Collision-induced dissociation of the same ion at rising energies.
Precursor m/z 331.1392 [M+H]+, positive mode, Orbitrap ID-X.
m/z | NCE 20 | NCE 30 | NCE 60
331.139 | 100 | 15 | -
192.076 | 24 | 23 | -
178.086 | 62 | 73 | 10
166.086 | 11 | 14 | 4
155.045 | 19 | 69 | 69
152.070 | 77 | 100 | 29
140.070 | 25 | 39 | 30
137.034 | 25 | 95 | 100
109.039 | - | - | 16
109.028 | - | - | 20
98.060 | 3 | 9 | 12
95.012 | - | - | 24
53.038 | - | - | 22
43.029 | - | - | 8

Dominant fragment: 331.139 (C16H19N4O4+) at low energy, 137.034 (C6H5N2O2+) at high energy.
FRAGMENTS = 192.076 C9H10N3O2+, 178.086 C10H12NO2+, 166.086 C9H12NO2+, 152.070 C8H10NO2+, 140.070 C7H10NO2+, 137.034 C6H5N2O2+, 109.039 C5H5N2O+, 109.028 C6H5O2+
FORMULA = C16H18N4O4
SMILES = Cc1cc(OC2CN(C(=O)c3ccc(=O)n(C)n3)C2)cc(=O)n1C
